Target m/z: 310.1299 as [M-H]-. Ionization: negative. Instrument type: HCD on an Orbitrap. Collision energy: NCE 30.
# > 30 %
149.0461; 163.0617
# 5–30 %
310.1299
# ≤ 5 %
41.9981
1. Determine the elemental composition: C16H17N5O2
2. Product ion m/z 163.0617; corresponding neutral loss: C9H9NO
3. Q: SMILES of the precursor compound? O=C(Cn1cnc2c(cnn2C)c1=O)Nc1ccc(C)c(C)c1
